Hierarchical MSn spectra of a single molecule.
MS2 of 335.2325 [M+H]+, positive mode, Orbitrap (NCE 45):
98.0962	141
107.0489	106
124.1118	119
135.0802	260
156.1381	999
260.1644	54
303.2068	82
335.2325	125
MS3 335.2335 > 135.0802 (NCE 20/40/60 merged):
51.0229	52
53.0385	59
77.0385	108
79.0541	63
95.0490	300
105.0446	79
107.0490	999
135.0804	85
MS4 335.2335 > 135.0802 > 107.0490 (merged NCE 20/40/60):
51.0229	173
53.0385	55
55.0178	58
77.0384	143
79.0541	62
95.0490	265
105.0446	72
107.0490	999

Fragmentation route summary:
C19H31N2O3+ -(C10H20N2O2)-> C9H11O+ -(C2H4)-> C7H7O+
1. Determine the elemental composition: C19H30N2O3
2. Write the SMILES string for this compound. CCOc1ccc(CC(=O)NCC2CCN(CCOC)CC2)cc1
